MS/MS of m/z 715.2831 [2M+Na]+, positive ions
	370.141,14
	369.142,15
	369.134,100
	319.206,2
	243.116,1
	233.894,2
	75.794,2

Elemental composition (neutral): C17H22N4O2S. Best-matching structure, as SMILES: COc1ccc(-c2nnc(N3CCCC(CCC(N)=O)C3)s2)cc1. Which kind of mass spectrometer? Bruker timsTOF Pro 2. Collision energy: 20 eV. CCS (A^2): 256.4.
